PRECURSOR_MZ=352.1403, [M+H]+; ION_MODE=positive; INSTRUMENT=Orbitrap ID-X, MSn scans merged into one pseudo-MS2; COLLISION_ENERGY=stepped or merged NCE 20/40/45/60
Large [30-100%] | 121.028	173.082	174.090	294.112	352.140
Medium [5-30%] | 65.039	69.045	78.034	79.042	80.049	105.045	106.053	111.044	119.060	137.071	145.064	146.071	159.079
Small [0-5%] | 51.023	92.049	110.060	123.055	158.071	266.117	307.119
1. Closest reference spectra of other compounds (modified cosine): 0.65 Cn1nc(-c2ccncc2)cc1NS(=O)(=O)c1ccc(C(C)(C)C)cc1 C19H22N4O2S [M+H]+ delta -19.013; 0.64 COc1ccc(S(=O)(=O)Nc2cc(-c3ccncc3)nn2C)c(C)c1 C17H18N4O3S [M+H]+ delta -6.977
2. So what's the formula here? C18H17N5O3
3. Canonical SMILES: NC(=O)COc1ccc(C(=O)NCc2ccnc(-n3ccnc3)c2)cc1
